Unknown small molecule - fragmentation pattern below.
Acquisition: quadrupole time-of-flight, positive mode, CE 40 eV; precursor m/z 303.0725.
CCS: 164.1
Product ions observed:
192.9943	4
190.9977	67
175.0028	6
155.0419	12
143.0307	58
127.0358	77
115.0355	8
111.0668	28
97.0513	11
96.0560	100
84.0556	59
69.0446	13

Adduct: [M+H]+
Neutral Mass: 302.0649
Fragments: 190.9977 C7H5F2O2S+; 175.0028 C7H5F2OS+; 127.0358 C7H5F2+; 115.0355 C6H5F2+; 111.0668 C4H7N4+; 97.0513 C3H5N4+; 96.0560 C4H6N3+; 84.0556 C3H6N3+
Formula: C11H12F2N4O2S
Rdbe: 7
Groups: sulfonamide; benzene ring; aryl fluoride
Smiles: Cc1cc(S(=O)(=O)NCc2nncn2C)c(F)cc1F
Name: 2,4-difluoro-5-methyl-N-[(4-methyl-4H-1,2,4-triazol-3-yl)methyl]benzene-1-sulfonamide
